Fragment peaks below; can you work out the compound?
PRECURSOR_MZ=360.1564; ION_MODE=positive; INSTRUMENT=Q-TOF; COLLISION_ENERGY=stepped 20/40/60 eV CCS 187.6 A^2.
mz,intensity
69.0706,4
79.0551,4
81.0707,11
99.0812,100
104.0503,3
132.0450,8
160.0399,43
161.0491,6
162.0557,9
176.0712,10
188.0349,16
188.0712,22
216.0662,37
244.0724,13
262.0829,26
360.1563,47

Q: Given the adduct [M+H]+, what is the neutral mass? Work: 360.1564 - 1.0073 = 359.1491 Da.
At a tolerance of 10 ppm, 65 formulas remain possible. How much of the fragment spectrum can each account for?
C11H21N9O3S +0.9 ppm, 95%
C18H21N3O5 +2.8 ppm, 98%
C16H23F2N3O2S +3.4 ppm, 98%
Candidate C18H21N3O5 preferred (+2.8 ppm, RDBE 10); candidates such as C16H23F2N3O2S achieve the same coverage only with more heteroatom kinds.
My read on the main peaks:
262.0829 C12H12N3O4+, loss of C6H10O
244.0724 C12H10N3O3+, loss of C6H12O2
99.0812 C6H11O+, loss of C12H11N3O4
81.0707 C6H9+, loss of C12H13N3O5
79.0551 C6H7+, loss of C12H15N3O5
69.0706 C5H9+, loss of C13H13N3O5
Pieces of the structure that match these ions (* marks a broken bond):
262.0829 *OC(=O)c1nnn(-c2ccc3c(c2)OCCO3)c1C
244.0724 *C(=O)c1nnn(-c2ccc3c(c2)OCCO3)c1C
99.0812 *CC1CCOCC1
In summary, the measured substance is Cc1c(C(=O)OCC2CCOCC2)nnn1-c1ccc2c(c1)OCCO2, of composition C18H21N3O5.
